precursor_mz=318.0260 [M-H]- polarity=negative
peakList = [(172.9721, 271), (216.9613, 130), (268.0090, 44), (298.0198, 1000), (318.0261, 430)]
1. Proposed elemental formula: C11H15BrFN3O2
2. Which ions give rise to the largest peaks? 298.0198 C11H13BrN3O2-, 268.0090 C10H11BrN3O-, 172.9721 C5H6BrN2-
3. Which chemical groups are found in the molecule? amide; alcohol; pyrrolidine; pyrazole; aryl bromide
4. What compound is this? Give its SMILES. c1(Br)c(CC)n[nH]c1C(=O)N1CC(F)CC1CO
5. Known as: [(2S,4S)-1-(4-bromo-3-ethyl-1H-pyrazole-5-carbonyl)-4-fluoropyrrolidin-2-yl]methanol
6. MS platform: Bruker timsTOF Pro 2
7. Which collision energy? 20 eV
8. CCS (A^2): 162.0
